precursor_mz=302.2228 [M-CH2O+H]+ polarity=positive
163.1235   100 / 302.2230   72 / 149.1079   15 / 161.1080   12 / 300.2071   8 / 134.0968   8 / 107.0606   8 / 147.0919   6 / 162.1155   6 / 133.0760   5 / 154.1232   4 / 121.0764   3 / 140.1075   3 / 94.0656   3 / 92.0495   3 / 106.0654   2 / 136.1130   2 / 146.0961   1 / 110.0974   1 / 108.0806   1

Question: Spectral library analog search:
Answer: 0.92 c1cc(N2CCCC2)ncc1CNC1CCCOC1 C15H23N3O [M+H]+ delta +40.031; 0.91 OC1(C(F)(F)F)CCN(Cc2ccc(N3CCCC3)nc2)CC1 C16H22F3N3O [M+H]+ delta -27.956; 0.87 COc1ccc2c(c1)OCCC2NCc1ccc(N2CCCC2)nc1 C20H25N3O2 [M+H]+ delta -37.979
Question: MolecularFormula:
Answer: C19H29N3O2
Question: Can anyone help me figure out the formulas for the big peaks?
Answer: 163.1235 C10H15N2+, 161.1080 C10H13N2+, 149.1079 C9H13N2+
Question: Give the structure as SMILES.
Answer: COC1CCC2OCCN(Cc3ccc(N4CCCC4)nc3)C2C1
Question: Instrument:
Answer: Bruker timsTOF Pro 2
Question: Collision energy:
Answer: stepped 20/40/60 eV
Question: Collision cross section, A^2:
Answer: 180.8
